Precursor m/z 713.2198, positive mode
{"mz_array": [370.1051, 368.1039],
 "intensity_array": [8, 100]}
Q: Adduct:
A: [2M+Na]+
Q: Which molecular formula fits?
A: C17H19N3O3S
Q: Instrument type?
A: Bruker timsTOF Pro 2
Q: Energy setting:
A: 20/40/60 eV combined
Q: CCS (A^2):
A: 252.2
